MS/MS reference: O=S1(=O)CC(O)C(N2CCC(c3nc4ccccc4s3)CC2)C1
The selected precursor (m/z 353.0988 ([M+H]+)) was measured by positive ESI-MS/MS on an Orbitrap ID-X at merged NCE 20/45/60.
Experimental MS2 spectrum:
**abundant (over 30%)** 202.0688 [C12H12NS+] 353.0989 [C16H21N2O3S2+]
**less abundant (5 to 30%)** 93.0574 [C6H7N+] 96.0809 [C6H10N+] 108.0809 [C7H10N+] 110.0965 [C7H12N+] 121.0888 [C8H11N+] 124.0758 [C7H10NO+] 136.0218 [C7H6NS+] 138.0916 [C8H12NO+] 162.0375 [C9H8NS+] 173.0298 174.0376 [C10H8NS+] 176.0532 [C10H10NS+] 187.0454 188.0531 [C11H10NS+] 216.0694 [C9H14NO3S+] 219.0953 [C12H15N2S+] 245.1109 [C14H17N2S+] 271.1266 [C16H19N2S+]
